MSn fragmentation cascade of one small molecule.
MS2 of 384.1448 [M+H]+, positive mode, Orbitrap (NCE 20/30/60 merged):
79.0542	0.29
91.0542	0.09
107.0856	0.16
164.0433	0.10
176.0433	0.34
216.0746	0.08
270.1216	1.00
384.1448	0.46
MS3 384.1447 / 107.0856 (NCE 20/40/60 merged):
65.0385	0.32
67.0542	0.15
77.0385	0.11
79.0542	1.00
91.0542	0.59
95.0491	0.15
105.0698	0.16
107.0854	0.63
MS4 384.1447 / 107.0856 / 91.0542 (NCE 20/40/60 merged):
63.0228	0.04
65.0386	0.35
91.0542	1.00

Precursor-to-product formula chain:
C17H18F4N5O+, minus C9H7F4N5O gives C8H11+, minus CH4 gives C7H7+
Q: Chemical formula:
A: C17H17F4N5O
Q: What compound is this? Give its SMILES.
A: c1nc(OCC23CCCC2CN(c2ccc(C(F)(F)F)nn2)C3)ncc1F
